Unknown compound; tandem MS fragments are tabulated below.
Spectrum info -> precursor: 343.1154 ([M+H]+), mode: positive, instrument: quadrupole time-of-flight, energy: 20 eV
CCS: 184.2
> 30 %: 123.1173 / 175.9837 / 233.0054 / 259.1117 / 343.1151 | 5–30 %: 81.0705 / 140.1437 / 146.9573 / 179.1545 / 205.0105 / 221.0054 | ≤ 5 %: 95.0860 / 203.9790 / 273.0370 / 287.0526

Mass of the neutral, [M+H]+ basis: 343.1154 - 1.0073 = 342.1081 Da
10 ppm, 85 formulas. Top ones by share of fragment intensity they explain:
C13H16F2N6OS +2.0 ppm, 94%
C15H22N2O3S2 +2.7 ppm, 100%
C11H18F3N4O3P +3.7 ppm, 98%
C20H16F2O3 +4.0 ppm, 81%
Result: C15H22N2O3S2 (+2.7 ppm, RDBE 6). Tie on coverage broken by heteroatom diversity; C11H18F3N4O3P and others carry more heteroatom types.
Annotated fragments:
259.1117 C11H19N2O3S+, loss of C4H4S
179.1545 C11H19N2+, loss of C4H4O3S2
175.9837 C5H6NO2S2+, loss of C10H17NO
146.9573 C4H3O2S2+, loss of C11H20N2O
140.1437 C9H18N+, loss of C6H5NO3S2
123.1173 C9H15+, loss of C6H8N2O3S2
81.0705 C6H9+, loss of C9H14N2O3S2
Annotated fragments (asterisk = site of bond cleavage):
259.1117 *S(=O)(=O)NCC(=O)N1CC=C(C(C)(C)C)CC1
175.9837 *CNS(=O)(=O)c1cccs1
146.9573 *S(=O)(=O)c1cccs1
140.1437 *N1CC=C(C(C)(C)C)CC1
ID: CC(C)(C)C1=CCN(C(=O)CNS(=O)(=O)c2cccs2)CC1  FORMULA: C15H22N2O3S2
